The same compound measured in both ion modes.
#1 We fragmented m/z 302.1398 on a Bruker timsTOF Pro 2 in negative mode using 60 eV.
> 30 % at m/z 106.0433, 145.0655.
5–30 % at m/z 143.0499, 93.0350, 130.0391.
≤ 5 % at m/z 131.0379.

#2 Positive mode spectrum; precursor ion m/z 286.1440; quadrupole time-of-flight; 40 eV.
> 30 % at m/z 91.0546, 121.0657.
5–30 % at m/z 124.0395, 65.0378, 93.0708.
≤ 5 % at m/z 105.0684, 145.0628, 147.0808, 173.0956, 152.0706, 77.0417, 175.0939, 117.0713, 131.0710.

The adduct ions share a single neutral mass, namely 303.1471 from 302.1398 as [M-H]-, 303.1473 from 286.1440 as [M+H-H2O]+.
- Formula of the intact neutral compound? C17H21NO4
- Write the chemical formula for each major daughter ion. from the [M-H]- precursor, 145.0655 C10H9O-, 143.0499 C10H7O-, 106.0433 C7H6O-, 93.0350 C6H5O-
- Structure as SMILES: COc1ccccc1CC1CCCN1C(=O)C1CC1C(=O)O
